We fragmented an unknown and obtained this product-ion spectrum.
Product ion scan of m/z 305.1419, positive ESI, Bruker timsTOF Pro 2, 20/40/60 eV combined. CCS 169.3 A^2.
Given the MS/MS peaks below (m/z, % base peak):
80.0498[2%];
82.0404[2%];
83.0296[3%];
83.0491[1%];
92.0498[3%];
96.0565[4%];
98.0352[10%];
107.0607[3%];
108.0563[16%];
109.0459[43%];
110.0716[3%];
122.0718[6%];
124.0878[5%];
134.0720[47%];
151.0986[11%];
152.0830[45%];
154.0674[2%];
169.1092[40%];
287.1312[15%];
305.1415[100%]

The [M+H]+ assignment implies a neutral mass of 305.1419 - 1.0073 = 304.1346 Da.
Taking C15H17FN4O2 from the 35 candidates at 10 ppm (+3.5 ppm error, RDBE 9).
Fragment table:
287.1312 C15H16FN4O+, loss of water (H2O)
122.0718 C6H8N3+, loss of C9H10FNO2
109.0459 C7H6F+, loss of C8H12N4O2; fluorobenzyl
98.0352 C3H4N3O+, loss of C12H14FNO
Top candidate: 2-(2-fluorophenyl)-N-{[(2R,5S)-5-(1H-1,2,4-triazol-5-yl)oxolan-2-yl]methyl}acetamide, C15H17FN4O2, SMILES O=C(Cc1ccccc1F)NCC1CCC(c2ncn[nH]2)O1
